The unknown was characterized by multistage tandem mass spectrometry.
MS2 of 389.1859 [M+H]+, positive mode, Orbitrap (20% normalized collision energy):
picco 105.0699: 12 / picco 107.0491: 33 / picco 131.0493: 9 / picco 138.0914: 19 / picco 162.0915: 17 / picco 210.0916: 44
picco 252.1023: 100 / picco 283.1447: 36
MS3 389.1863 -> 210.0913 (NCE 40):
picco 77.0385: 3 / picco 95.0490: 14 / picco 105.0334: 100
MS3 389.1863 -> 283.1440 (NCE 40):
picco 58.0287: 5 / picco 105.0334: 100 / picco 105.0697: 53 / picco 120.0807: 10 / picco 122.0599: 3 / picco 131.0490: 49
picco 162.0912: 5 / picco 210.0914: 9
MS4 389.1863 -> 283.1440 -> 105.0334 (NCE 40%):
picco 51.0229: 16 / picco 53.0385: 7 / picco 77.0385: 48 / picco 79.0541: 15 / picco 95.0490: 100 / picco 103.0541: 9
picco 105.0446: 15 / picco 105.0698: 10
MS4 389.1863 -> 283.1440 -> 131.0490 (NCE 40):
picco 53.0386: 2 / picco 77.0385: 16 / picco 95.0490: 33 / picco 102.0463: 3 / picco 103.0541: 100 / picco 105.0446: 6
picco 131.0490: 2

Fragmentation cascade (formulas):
C24H25N2O3+ -(C10H13NO2)-> C14H12NO+
C24H25N2O3+ -(C7H6O)-> C17H19N2O2+ -(C10H14N2O)-> C7H5O+
C24H25N2O3+ -(C7H6O)-> C17H19N2O2+ -(C8H12N2O)-> C9H7O+
FORMULA: C24H24N2O3
SMILES: CN(Cc1ccc(O)cc1)C(=O)CC(NC(=O)c1ccccc1)c1ccccc1
